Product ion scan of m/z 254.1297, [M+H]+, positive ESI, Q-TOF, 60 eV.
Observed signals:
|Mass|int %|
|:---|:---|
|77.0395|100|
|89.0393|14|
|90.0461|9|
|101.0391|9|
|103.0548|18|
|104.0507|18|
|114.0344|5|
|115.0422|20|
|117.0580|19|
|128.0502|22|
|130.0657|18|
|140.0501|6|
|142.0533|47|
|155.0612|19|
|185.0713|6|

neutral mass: 253.1215
precursor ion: C15H16N3O+
fragments: 185.0713 C11H9N2O+; 155.0612 C10H7N2+; 142.0533 C9H6N2+; 140.0501 C10H6N+; 128.0502 C9H6N+; 77.0395 C6H5+
diagnostic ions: 77.0395 = phenyl
formula: C15H15N3O
rdbe: 10
groups: amide, benzene ring, pyrazole, alkyne
name: N,4-dimethyl-1-phenyl-N-(prop-2-yn-1-yl)-1H-pyrazole-3-carboxamide
smiles: C#CCN(C)C(=O)c1nn(-c2ccccc2)cc1C
